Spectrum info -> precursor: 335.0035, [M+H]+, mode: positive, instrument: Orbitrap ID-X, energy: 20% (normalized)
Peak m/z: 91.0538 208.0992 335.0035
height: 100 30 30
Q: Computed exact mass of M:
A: 333.9967
Q: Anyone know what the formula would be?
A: C14H11IN2
Q: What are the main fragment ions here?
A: 208.0992 C14H12N2+, 91.0538 C7H7+
